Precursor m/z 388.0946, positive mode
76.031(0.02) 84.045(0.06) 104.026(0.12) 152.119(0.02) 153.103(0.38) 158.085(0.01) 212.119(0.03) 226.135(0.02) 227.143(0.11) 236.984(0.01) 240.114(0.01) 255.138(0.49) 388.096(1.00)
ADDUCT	[M+H]+
NEUTRAL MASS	387.0864
CANDIDATE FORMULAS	C16H16F3N3O3S (+2.3 ppm), C12H20F6NO2PS (+4.3 ppm), C17H17F3NO4P (+6.7 ppm); 163 CHNOPSFCl formulas within 10 ppm
FORMULA	C16H16F3N3O3S
FRAGMENTS	255.138 C15H17N3O+; 227.143 C14H17N3+
RDBE	9
SMILES	Cc1cc(NC(=O)c2ccc(S(=O)(=O)C(F)(F)F)cc2)nc(C(C)C)n1
INSTRUMENT	Bruker timsTOF Pro 2
COLLISION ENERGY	20/40/60 eV combined
CCS	195.9
